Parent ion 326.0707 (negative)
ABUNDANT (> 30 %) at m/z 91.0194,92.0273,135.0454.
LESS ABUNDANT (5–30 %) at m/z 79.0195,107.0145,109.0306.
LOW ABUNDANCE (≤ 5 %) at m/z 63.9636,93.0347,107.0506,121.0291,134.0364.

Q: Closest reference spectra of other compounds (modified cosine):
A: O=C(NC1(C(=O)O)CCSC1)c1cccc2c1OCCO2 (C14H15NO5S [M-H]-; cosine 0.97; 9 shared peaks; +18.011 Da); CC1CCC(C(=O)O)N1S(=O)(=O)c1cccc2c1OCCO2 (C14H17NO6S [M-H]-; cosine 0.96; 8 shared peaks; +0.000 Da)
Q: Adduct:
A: [M-H]-
Q: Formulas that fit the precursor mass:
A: C10H14ClN9S (-0.5 ppm), C14H17NO6S (+1.0 ppm), C11H16ClF2N3O4 (-5.4 ppm), C9H19Cl2N7S (-6.1 ppm), C8H15F2N7OS2 (+9.8 ppm); 72 CHNOPSFCl formulas within 10 ppm
Q: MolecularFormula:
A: C14H17NO6S
Q: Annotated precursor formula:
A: C14H16NO6S-
Q: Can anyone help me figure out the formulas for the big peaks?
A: 135.0454 C8H7O2-, 121.0291 C7H5O2-, 109.0306 C6H5O2-, 107.0145 C6H3O2-, 92.0273 C6H4O-, 91.0194 C6H3O-, 79.0195 C5H3O-
Q: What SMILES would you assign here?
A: O=C(O)CN(C1CCC1)S(=O)(=O)c1cccc2c1OCCO2
Q: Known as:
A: 2-(N-cyclobutyl-2,3-dihydro-1,4-benzodioxine-5-sulfonamido)acetic acid
Q: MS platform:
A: Bruker timsTOF Pro 2
Q: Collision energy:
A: 60 eV
Q: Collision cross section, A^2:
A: 166.1
